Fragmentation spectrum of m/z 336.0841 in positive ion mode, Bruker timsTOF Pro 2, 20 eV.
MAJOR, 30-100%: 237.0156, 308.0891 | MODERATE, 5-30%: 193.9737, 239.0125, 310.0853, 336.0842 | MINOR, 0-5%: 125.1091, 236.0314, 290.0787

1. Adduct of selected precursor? [M+H]+
2. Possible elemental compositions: C11H14FN3O8 (+1.0 ppm), C15H17N3O2S2 (+1.8 ppm), C23H10FNO (+6.5 ppm), C15H11F6NO (+7.0 ppm); 87 CHNOPSFCl formulas within 10 ppm
3. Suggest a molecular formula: C15H17N3O2S2
4. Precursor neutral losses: CO (carbon monoxide) to 308.0891
5. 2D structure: CC(C)C1C(=O)NCCN1C(=O)c1csc(-c2cccs2)n1
